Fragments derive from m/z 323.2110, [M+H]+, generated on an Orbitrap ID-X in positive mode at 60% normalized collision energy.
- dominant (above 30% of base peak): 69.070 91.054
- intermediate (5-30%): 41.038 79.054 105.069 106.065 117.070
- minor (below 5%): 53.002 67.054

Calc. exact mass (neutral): 322.2045
Molecular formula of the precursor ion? C21H27N2O+
Which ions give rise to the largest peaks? 106.065 C7H8N+; 105.069 C8H9+; 91.054 C7H7+; 69.070 C5H9+; 41.038 C3H5+
What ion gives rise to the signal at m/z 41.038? C3H5+
How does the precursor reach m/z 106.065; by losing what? C14H19NO
Any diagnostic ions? 91.054 = benzyl/tropylium
From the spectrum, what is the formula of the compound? C21H26N2O
Rings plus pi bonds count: 10
List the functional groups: amide; primary amine; benzene ring
SMILES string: CC(C1CC1)N(Cc1ccccc1)C(=O)CC(N)c1ccccc1
